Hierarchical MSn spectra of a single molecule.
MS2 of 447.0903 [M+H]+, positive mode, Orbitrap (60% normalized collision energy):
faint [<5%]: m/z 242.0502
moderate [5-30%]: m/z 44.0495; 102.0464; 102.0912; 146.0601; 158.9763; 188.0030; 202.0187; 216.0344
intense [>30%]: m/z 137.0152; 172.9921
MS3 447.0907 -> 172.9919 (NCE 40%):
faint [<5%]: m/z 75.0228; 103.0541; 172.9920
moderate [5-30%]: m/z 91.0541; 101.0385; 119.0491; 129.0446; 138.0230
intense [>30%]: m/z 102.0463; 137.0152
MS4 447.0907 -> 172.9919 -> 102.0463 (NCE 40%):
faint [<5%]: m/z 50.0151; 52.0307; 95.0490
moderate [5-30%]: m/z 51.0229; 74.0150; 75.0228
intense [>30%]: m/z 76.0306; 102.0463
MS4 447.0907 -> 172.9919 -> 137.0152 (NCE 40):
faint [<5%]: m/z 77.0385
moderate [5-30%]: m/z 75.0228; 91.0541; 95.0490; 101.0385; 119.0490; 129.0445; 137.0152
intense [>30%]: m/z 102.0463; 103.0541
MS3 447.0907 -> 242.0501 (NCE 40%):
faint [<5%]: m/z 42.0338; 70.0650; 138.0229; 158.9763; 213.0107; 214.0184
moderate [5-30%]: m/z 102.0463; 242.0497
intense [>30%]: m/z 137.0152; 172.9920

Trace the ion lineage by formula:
C19H25Cl2N2O4S+ -(C11H18N2O4S)-> C8H7Cl2+ -(Cl2H)-> C8H6+
C19H25Cl2N2O4S+ -(C11H18N2O4S)-> C8H7Cl2+ -(ClH)-> C8H6Cl+
C19H25Cl2N2O4S+ -(C7H11NO4S)-> C12H14Cl2N+
Formula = C19H24Cl2N2O4S
Smiles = CN(CCc1ccc(Cl)c(Cl)c1)CC(O)COc1ccc(NS(C)(=O)=O)cc1
